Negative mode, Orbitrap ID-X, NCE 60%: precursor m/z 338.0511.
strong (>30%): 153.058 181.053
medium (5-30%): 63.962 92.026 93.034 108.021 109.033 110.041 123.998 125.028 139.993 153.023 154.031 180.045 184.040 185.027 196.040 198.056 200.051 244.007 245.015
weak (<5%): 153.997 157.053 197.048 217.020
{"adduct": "[M-H]-", "formula": "C15H14FNO5S", "groups": "carboxylic acid; aniline nitrogen; sulfonamide; benzene ring; aryl fluoride", "smiles": "CCOc1cccc(S(=O)(=O)Nc2ccc(C(=O)O)cc2F)c1"}
